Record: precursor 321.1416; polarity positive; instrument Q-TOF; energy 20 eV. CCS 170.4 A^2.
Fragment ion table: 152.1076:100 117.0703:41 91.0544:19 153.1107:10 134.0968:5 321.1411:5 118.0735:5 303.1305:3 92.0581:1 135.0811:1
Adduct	[M+H]+
Neutral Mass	320.1336
Fragments	134.0968 C9H12N+, 117.0703 C9H9+, 91.0544 C7H7+
Diagnostic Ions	91.0544 = benzyl/tropylium
Formula	C17H18F2N2O2
Smiles	O=C(NCc1cc(F)ccc1F)NC(CO)Cc1ccccc1
Name	1-[(2,5-difluorophenyl)methyl]-3-[(2S)-1-hydroxy-3-phenylpropan-2-yl]urea
